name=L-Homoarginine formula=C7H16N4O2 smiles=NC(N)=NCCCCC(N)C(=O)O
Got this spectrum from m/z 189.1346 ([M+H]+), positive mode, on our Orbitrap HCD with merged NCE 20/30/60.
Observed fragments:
189.1345 71 C7H17N4O2+
172.1080 18 C7H14N3O2+
144.1129 67 C6H14N3O+
130.0861 24 C6H12NO2+
126.1023 9 C6H12N3+
86.0961 9 C5H12N+
85.0644 12 C5H9O+
84.0804 100 C5H10N+
82.0647 3 C5H8N+
67.0538 14 C5H7+
60.0554 11 CH6N3+
57.0696 5 C4H9+
56.0492 11 C3H6N+
43.0289 5 CH3N2+
43.0176 3 C2H3O+
41.0384 3 C3H5+
